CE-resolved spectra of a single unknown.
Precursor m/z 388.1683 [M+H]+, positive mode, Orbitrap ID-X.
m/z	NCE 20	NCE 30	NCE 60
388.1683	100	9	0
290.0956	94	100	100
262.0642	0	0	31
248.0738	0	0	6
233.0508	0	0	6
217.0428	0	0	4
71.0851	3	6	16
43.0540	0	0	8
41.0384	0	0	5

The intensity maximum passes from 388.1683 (C20H26N3O3S+) at low energy to 290.0956 (C14H16N3O2S+) at high energy.
Q: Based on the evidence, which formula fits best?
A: C20H25N3O3S
Q: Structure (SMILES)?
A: CCC(CC)C(=O)Nc1nc(-c2ccc3c(c2)N(CC)C(=O)CO3)c(C)s1
